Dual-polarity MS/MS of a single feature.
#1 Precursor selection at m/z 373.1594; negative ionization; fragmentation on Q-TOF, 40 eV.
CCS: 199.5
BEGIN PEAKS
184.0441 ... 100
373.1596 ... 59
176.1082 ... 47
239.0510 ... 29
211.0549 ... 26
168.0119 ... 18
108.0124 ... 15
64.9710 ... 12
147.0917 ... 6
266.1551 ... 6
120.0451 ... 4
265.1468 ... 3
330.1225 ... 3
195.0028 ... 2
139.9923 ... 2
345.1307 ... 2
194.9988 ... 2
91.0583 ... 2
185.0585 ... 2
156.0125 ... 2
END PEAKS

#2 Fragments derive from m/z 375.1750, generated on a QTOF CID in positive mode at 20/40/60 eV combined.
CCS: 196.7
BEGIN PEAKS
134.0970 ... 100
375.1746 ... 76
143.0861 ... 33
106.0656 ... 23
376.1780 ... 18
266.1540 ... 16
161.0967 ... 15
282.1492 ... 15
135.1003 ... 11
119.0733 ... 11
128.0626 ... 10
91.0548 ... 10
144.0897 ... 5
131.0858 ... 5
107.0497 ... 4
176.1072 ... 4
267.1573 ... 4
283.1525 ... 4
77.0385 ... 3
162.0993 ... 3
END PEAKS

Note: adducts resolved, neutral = 374.1667 from 373.1594 as [M-H]-; 374.1677 from 375.1750 as [M+H]+.
Determine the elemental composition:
C20H26N2O3S
Main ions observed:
from the [M-H]- precursor, 211.0549 C9H11N2O2S-; 184.0441 C8H10NO2S-; 176.1082 C11H14NO-; 168.0119 C7H6NO2S-; 108.0124 C2H6NO2S-
Which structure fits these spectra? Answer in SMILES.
CCNS(=O)(=O)c1ccc(CNC(=O)c2ccccc2CC(C)C)cc1
